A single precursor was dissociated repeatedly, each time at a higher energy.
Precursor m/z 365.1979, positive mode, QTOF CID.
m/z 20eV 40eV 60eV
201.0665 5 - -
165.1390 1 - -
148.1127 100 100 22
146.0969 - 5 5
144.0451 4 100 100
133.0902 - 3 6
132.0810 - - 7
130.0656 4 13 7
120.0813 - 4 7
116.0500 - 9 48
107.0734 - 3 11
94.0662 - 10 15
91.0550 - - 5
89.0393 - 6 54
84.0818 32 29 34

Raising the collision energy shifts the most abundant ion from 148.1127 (C10H14N+) to 144.0451 (C9H6NO+).
- Ion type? [M+H]+
- Formula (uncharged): C21H24N4O2
- Structural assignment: Cn1cccc1C1CCCCN1C(=O)CNC(=O)c1cc2ccccc2[nH]1
